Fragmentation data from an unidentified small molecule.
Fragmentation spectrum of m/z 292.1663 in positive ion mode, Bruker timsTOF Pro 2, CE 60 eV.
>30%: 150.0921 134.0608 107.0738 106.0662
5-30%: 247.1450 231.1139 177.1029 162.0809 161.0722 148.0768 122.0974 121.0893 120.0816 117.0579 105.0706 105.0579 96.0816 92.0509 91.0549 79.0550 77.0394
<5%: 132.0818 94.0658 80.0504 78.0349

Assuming [M+H]+, what neutral mass results? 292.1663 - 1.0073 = 291.1590 Da.
10 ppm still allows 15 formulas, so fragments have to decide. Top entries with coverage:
C15H21N3O3 +2.5 ppm, 100%
C9H22N7O2P +6.1 ppm, 84%
C8H18FN9O2 +7.8 ppm, 87%
Fragment-based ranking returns C15H21N3O3; error = +2.5 ppm, RDBE = 7.
Going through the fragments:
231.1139 C13H15N2O2+, loss of C2H7NO
177.1029 C10H13N2O+, loss of C5H9NO2
150.0921 C9H12NO+, loss of C6H10N2O2
134.0608 C8H8NO+, loss of C7H14N2O2
122.0974 C8H12N+, loss of C7H10N2O3
121.0893 C8H11N+, loss of C7H11N2O3
120.0816 C8H10N+, loss of C7H12N2O3
107.0738 C7H9N+, loss of C8H13N2O3
106.0662 C7H8N+, loss of C8H14N2O3
Substructures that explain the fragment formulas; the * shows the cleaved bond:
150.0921 *C(=O)c1ccc(C(C)C)nc1
122.0974 *c1ccc(C(C)C)nc1
121.0893 *c1ccc(C(C)C)nc1
120.0816 *c1ccc(C(C)C)nc1
Hence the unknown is CC(C)c1ccc(C(=O)N2CCC(O)(C(N)=O)CC2)cn1, corresponding to C15H21N3O3.
